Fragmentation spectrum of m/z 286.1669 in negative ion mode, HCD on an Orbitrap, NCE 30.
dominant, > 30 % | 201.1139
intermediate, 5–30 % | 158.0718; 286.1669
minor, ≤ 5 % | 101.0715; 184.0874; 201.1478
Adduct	[M-H]-
Candidate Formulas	C15H21N5O (-1.5 ppm), C7H23ClFN9 (-2.5 ppm), C14H25NO5 (+3.1 ppm); 5 CHNOPSFCl formulas within 5 ppm
Formula	C15H21N5O
Fragments	201.1139 C11H13N4-; 158.0718 C9H8N3-; 101.0715 C4H9N2O-
Rdbe	8
Groups	amide; tertiary amine; aniline nitrogen; benzene ring; piperazine; imidazole
Smiles	CN(C)CC(=O)N1CCN(c2cccc3[nH]cnc23)CC1
